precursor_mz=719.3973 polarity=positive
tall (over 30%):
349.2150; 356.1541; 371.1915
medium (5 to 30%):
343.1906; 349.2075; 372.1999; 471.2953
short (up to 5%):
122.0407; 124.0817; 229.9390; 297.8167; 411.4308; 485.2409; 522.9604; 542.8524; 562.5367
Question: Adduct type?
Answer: [2M+Na]+
Question: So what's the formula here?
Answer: C19H28N2O4
Question: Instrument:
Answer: Bruker timsTOF Pro 2
Question: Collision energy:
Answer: 20 eV
Question: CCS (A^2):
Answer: 253.3
